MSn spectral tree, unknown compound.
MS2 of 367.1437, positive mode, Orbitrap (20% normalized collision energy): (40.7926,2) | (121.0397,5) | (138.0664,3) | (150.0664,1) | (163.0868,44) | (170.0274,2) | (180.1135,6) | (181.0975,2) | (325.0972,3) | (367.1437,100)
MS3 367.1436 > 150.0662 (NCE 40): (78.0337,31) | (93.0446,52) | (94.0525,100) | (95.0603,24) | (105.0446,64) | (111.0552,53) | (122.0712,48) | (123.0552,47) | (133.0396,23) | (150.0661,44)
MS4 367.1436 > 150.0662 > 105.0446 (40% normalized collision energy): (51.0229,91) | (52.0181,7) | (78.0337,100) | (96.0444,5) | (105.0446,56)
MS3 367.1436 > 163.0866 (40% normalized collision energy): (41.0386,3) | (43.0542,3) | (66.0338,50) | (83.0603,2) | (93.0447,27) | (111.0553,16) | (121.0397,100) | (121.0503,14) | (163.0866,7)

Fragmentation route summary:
C16H23N4O4S+ -(C9H15NO3S)-> C7H8N3O+ -(CH3NO)-> C6H5N2+
C16H23N4O4S+ -(C7H12N2O3S)-> C9H11N2O+
Adduct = [M+H]+
Formula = C16H22N4O4S
Smiles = CC(C)Nc1ccc(C(=O)N2CC3(C2)C(C(N)=O)CCS3(=O)=O)cn1
